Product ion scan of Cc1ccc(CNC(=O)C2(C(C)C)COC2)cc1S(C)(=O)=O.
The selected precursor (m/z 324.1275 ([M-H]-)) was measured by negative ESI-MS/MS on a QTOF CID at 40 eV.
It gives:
high: 83.050 112.076 142.087
mid: 78.986 82.066 94.066 169.032 245.143
low: 106.042 117.070 133.065 167.016 181.033 196.045 210.060 221.064 236.088
Collision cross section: 177.8
